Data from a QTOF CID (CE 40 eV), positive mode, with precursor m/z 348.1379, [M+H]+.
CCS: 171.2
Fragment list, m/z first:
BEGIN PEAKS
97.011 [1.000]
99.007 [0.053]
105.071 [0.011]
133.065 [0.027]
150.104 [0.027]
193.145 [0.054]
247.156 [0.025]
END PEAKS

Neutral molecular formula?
C17H21N3O3S
Top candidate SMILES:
CC(C(=O)NC(N)=O)N(C)Cc1ccc(OCc2cccs2)cc1
